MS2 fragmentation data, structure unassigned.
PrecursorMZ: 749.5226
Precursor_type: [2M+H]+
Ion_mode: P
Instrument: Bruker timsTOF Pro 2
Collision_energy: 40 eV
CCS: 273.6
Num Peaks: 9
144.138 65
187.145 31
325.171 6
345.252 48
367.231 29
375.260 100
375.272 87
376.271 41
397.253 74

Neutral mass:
374.2569
Precursor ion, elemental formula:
C44H69N4O6+
Top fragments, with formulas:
187.145 C9H19N2O2+; 144.138 C8H18NO+
Determine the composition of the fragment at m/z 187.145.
C9H19N2O2+
Predicted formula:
C22H34N2O3
Unsaturation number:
7
Can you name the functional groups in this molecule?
urea; benzene ring; pyrrolidine
Q: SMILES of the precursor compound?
Cc1ccccc1C1(CNC(=O)N2CCC(OCC(C)C)C2)CCOCC1
